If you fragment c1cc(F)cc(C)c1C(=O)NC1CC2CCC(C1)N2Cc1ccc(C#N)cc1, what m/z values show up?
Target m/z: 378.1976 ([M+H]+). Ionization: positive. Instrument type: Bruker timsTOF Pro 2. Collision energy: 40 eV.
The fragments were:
big peaks (>30%) at m/z 116.050 [C8H6N+] / 137.040 [C8H6FO+] / 225.139 [C15H17N2+].
mid-size peaks (5-30%) at m/z 91.055 / 93.070 [C7H9+] / 109.045 [C7H6F+] / 154.067 [C8H9FNO+] / 199.123 [C13H15N2+].
small peaks (<5%) at m/z 77.039 / 89.039 [C7H5+] / 95.086 [C7H11+] / 110.097 [C7H12N+] / 111.061 [C7H8F+] / 246.129 [C15H17FNO+] / 378.197 [C23H25FN3O+].
Collision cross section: 200.9
